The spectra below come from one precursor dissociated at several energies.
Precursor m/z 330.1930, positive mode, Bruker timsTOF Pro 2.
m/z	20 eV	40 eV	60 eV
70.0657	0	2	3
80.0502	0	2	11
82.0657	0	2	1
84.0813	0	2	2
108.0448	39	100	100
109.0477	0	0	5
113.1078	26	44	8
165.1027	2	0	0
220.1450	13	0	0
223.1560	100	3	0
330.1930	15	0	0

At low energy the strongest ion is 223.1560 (C11H19N4O+), but at high energy 108.0448 (C6H6NO+) outgrows it.
ADDUCT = [M+H]+
FRAGMENTS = 223.1560 C11H19N4O+, 220.1450 C12H18N3O+, 113.1078 C6H13N2+, 108.0448 C6H6NO+, 80.0502 C5H6N+
FORMULA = C17H23N5O2
SMILES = Cc1[nH]ccc1C(=O)N1CCCN(Cc2noc(C3CC3)n2)CC1
